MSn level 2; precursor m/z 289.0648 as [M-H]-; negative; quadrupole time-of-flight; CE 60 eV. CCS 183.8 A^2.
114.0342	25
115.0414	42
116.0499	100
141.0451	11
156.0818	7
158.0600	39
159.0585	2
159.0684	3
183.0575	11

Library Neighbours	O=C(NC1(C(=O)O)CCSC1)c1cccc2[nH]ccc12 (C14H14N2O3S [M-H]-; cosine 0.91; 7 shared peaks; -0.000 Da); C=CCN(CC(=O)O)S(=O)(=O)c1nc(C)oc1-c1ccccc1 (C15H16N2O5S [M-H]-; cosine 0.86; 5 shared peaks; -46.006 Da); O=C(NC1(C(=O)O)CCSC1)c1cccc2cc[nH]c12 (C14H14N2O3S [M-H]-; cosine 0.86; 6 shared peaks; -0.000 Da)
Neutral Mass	290.0725
Candidate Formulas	C17H10F4 (+0.7 ppm), C10H18F3O2PS (+1.2 ppm), C14H14N2O3S (-1.5 ppm), C8H13F3N2O6 (-1.7 ppm), C11H21ClF2S2 (-7.1 ppm); 51 CHNOPSFCl formulas within 10 ppm
Formula	C14H14N2O3S
Fragments	183.0575 C11H7N2O-; 141.0451 C9H5N2-; 116.0499 C8H6N-; 114.0342 C8H4N-
Smiles	S1CCC(NC(=O)c2ccc3cc[nH]c3c2)(C(=O)O)C1
